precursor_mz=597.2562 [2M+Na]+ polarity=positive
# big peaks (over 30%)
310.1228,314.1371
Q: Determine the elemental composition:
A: C14H19F2NO3
Q: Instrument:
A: Bruker timsTOF Pro 2
Q: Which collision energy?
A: 40 eV
Q: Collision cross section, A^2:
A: 236.3
